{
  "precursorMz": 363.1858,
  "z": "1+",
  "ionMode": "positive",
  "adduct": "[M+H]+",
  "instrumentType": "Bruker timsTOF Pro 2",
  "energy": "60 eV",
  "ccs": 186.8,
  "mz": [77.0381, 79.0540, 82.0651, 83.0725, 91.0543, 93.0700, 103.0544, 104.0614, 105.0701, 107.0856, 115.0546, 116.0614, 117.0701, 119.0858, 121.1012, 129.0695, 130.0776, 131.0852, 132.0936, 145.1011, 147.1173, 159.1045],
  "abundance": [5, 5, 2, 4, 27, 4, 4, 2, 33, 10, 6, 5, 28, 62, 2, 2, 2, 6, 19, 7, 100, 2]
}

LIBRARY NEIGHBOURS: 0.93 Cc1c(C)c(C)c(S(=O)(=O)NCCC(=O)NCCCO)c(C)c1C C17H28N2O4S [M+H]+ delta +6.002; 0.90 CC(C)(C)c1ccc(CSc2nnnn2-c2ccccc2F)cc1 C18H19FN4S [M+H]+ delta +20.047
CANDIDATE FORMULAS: C13H29F3N4S2 (-0.1 ppm), C13H21F3N8O (-1.4 ppm), C18H26N4O2S (+2.4 ppm); 59 CHNOPSFCl formulas within 10 ppm
FORMULA: C18H26N4O2S
FRAGMENTS: 147.1173 C11H15+; 145.1011 C11H13+; 132.0936 C10H12+; 131.0852 C10H11+; 77.0381 C6H5+
DIAGNOSTIC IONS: 77.0381 = phenyl
SMILES: Cc1c(C)c(C)c(S(=O)(=O)N2CCCC(n3cncn3)C2)c(C)c1C
